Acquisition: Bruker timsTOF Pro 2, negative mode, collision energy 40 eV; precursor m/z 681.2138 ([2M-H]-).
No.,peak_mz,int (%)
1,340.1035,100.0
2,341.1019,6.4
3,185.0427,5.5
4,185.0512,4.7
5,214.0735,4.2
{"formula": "C14H14F3N5O2", "rdbe": "9", "groups": "methoxy, urea, pyridine, pyrazole, trifluoromethyl", "smiles": "COC1(C(F)(F)F)CN(C(=O)Nc2cnn(-c3ccncc3)c2)C1"}
